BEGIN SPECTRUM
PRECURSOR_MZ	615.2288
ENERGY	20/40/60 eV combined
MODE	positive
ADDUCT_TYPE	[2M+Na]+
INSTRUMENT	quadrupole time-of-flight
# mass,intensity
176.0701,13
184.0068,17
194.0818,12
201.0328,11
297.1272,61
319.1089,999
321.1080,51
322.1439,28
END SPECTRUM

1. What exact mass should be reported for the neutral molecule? 296.1195
2. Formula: C14H20N2O3S
3. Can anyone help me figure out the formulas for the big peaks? 319.1089 C14H20N2NaO3S+
4. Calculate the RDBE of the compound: 6
5. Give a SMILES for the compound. CC(C)C1(CNC(=O)c2ncccc2S(C)(=O)=O)CC1
